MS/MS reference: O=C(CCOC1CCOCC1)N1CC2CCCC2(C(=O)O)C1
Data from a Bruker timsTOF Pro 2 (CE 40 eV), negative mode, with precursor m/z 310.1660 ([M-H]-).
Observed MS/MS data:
{"mz_values": [101.060, 152.108, 154.088, 164.108, 208.099], "intensity_values": [6, 6, 100, 8, 9]}
